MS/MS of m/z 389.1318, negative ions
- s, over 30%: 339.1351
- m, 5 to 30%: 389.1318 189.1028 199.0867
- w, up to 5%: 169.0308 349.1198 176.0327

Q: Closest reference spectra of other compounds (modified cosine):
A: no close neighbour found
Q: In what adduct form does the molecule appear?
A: [M-H]-
Q: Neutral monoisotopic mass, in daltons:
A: 390.1391
Q: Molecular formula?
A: C20H20F2N2O4
Q: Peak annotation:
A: 339.1351 C19H19N2O4-, 199.0867 C12H11N2O-, 189.1028 C11H13N2O-
Q: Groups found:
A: urea; benzene ring
Q: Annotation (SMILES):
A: CN(C(=O)NCc1cc2c(cc1OC(F)F)OCO2)C1CCc2ccccc21
Q: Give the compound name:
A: 1-{[6-(difluoromethoxy)-1,3-dioxaindan-5-yl]methyl}-3-(2,3-dihydro-1H-inden-1-yl)-3-methylurea
Q: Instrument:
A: Bruker timsTOF Pro 2
Q: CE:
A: 20 eV
Q: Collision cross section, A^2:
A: 190.2
